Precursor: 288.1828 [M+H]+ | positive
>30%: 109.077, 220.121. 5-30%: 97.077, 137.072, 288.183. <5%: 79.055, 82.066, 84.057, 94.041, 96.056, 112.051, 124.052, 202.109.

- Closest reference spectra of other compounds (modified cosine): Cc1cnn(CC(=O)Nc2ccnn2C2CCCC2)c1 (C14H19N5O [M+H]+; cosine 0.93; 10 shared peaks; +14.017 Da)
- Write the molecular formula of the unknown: C15H21N5O
- Deduced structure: c1(NC(=O)Cn2nc(C)cc2C)ccnn1C1CCCC1
- Structure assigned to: N-(1-cyclopentyl-1H-pyrazol-5-yl)-2-(3,5-dimethyl-1H-pyrazol-1-yl)acetamide
- Instrument: Bruker timsTOF Pro 2
- CE: stepped 20/40/60 eV
- CCS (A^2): 166.9
